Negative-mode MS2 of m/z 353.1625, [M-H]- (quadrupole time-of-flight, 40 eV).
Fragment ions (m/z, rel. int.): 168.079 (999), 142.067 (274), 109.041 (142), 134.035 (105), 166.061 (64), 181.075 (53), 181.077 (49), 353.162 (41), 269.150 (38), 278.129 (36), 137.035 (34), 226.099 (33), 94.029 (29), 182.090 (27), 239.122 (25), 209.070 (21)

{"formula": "C19H22N4O3", "smiles": "COC1CC(c2nc(C)no2)N(C(=O)CCc2ccc3[nH]ccc3c2)C1", "name": "3-(1H-indol-5-yl)-1-[(2R,4S)-4-methoxy-2-(3-methyl-1,2,4-oxadiazol-5-yl)pyrrolidin-1-yl]propan-1-one"}
